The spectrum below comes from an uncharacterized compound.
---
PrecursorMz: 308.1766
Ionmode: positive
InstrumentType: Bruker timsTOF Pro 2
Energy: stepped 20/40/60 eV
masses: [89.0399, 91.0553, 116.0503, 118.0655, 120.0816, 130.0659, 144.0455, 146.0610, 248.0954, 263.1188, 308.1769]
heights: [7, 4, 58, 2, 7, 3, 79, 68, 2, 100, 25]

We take [M+H]+, so the intact neutral weighs 308.1766 - 1.0073 = 307.1693 Da.
Mass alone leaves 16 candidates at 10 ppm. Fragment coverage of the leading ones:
C16H22FN3O2 -0.9 ppm, 99%
C11H23ClFN7 +1.9 ppm, 75%
C17H26NO2P -2.6 ppm, 69%
C19H21N3O +2.8 ppm, 100%
C16H25N3OS -8.2 ppm, 69%
Scoring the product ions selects C19H21N3O (mass error +2.8 ppm, RDBE 11).
How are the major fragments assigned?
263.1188 C17H15N2O+, loss of dimethylamine or ethylamine (C2H7N)
146.0610 C9H8NO+, loss of C10H14N2
144.0455 C9H6NO+, loss of C10H16N2
130.0659 C9H8N+, loss of C10H14N2O
120.0816 C8H10N+, loss of C11H12N2O
116.0503 C8H6N+, loss of C11H16N2O
91.0553 C7H7+, loss of C12H15N3O; benzyl/tropylium
89.0399 C7H5+, loss of C12H17N3O
Possible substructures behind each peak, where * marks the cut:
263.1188 *Cc1cc(C)ccc1NC(=O)c1ccc2[nH]ccc2c1
146.0610 *C(=O)c1ccc2[nH]ccc2c1
144.0455 *C(=O)c1ccc2[nH]ccc2c1
120.0816 *Cc1cc(C)ccc1N*
Confirmed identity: N-{2-[(dimethylamino)methyl]-4-methylphenyl}-1H-indole-5-carboxamide, C19H21N3O, Cc1ccc(NC(=O)c2ccc3[nH]ccc3c2)c(CN(C)C)c1
